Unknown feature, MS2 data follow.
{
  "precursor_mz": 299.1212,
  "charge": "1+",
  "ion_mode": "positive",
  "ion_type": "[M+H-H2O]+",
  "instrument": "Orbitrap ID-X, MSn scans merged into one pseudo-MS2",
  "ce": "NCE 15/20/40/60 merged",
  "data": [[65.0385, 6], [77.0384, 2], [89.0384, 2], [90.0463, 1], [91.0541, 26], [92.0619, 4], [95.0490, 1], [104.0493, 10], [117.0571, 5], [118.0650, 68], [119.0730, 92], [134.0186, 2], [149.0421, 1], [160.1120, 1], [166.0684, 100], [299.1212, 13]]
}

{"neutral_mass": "316.1245", "precursor_ion": "C17H19N2OS+", "fragments": "166.0684 C9H12NS+; 119.0730 C8H9N+; 118.0650 C8H8N+", "diagnostic_ions": "91.0541 = benzyl/tropylium", "formula": "C17H20N2O2S", "rdbe": "9", "groups": "alcohol; urea; thioether; benzene ring", "smiles": "CSc1ccc(C(O)CNC(=O)Nc2ccccc2C)cc1"}
